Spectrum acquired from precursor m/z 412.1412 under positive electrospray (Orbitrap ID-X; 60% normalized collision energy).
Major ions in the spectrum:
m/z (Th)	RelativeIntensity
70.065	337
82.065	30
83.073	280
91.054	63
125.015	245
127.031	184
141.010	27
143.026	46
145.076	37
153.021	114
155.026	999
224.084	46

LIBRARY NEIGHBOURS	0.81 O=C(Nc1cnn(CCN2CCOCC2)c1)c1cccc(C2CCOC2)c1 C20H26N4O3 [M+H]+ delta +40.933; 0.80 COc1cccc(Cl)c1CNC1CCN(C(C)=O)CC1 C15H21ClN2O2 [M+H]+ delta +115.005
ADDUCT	[M+H]+
FORMULA	C22H22ClN3O3
PRECURSOR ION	C22H23ClN3O3+
DIAGNOSTIC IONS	125.015 = chlorobenzyl; 70.065 = pyrrolinium (proline/pyrrolidine immonium)
NAME	2-(4-CHLORO-2-METHYLPHENOXY)-1-{2-[3-(3-METHYLPHENYL)-1,2,4-OXADIAZOL-5-YL]PYRROLIDIN-1-YL}ETHAN-1-ONE
SMILES	Cc1cccc(-c2noc(C3CCCN3C(=O)COc3ccc(Cl)cc3C)n2)c1
